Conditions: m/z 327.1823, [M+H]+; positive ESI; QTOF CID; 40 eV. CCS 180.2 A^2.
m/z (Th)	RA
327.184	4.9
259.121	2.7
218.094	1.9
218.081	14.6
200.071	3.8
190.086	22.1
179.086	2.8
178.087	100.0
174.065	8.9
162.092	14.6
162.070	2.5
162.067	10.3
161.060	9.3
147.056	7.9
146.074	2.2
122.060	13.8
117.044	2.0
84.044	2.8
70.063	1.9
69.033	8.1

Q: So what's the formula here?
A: C18H22N4O2
Q: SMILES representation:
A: O=C(COc1cccc(-n2cncn2)c1)N(C1CCCC1)C1CC1
